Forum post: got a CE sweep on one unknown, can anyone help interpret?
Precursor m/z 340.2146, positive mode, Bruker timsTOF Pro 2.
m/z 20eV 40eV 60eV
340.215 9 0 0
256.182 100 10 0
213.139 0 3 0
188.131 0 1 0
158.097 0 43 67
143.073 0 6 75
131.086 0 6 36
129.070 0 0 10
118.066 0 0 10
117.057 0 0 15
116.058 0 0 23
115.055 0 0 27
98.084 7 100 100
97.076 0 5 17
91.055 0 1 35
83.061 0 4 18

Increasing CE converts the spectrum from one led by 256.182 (C16H22N3+) to one led by 98.084 (C5H10N2+).
- In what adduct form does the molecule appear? [M+H]+
- For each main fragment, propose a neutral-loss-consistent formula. 256.182 C16H22N3+, 158.097 C11H12N+, 143.073 C10H9N+, 131.086 C10H11+, 118.066 C8H8N+, 117.057 C8H7N+, 115.055 C9H7+, 98.084 C5H10N2+
- Molecular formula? C19H25N5O
- Molecular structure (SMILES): c1ccc(CN2CCN(C)C(c3nc(C)no3)C2)c(C(C)(C)C#N)c1
